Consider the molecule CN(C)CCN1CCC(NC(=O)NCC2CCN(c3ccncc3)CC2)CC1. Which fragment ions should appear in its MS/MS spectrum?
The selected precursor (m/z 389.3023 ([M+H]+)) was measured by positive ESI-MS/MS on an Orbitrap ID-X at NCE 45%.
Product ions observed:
abundant (over 30%): 72.0808 [C4H10N+] / 127.1230 [C7H15N2+] / 153.1024 [C8H13N2O+] / 218.1291 [C12H16N3O+]. less abundant (5 to 30%): 110.0964 [C7H12N+] / 192.1497 [C11H18N3+] / 344.2444 [C19H30N5O+]. low abundance (up to 5%): 58.0652 [C3H8N+] / 70.0651 [C4H8N+] / 175.1232 [C11H15N2+] / 198.1604 [C10H20N3O+] / 232.1448 [C13H18N3O+].
